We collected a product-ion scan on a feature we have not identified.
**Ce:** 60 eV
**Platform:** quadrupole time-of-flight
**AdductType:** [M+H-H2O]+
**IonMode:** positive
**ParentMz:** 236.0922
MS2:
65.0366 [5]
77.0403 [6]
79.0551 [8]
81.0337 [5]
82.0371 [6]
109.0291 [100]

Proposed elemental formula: C12H15NO5. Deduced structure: Cc1ccoc1C(=O)N1CCOCC1CC(=O)O.
